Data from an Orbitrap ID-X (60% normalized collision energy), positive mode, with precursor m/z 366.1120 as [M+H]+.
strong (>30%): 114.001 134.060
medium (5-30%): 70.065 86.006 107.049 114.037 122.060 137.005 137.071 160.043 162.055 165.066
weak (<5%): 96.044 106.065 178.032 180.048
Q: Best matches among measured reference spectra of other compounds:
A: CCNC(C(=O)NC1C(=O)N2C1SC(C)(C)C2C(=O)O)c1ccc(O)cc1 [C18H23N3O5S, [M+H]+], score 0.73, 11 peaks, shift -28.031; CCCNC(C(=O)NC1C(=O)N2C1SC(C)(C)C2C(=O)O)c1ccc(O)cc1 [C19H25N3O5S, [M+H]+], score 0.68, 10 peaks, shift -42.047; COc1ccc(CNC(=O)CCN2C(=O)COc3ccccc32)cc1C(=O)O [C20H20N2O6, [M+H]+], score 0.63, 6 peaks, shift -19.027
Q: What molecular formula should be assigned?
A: C16H19N3O5S
Q: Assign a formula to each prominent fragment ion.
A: 160.043 C6H10NO2S+, 134.060 C8H8NO+, 114.037 C5H8NS+, 114.001 C4H4NOS+, 70.065 C4H8N+
Q: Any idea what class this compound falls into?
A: Lactams / Beta lactams
Q: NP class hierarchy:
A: Amino acids and Peptides / β-lactams
Q: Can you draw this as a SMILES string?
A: CC1(C)SC2C(NC(=O)C(N)c3ccc(O)cc3)C(=O)N2C1C(=O)O
Q: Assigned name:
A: amoxicillin
Q: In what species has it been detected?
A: Podophyllum peltatum, Arundo donax
